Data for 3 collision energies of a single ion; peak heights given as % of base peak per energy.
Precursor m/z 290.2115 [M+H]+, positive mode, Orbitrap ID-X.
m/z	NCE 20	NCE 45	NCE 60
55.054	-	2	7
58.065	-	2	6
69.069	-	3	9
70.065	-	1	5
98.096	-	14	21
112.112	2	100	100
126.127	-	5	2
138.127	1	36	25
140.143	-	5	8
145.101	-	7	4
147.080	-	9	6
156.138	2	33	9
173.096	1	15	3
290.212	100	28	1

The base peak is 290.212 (C18H28NO2+) when the collision energy is low and 112.112 (C7H14N+) when it is high.
Question: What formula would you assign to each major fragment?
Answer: 173.096 C12H13O+, 156.138 C9H18NO+, 138.127 C9H16N+, 112.112 C7H14N+, 98.096 C6H12N+
Question: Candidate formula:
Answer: C18H27NO2
Question: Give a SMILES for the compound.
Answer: C(O)(COc1ccc2c(c1)CCC2)CN1CCCC(C)C1
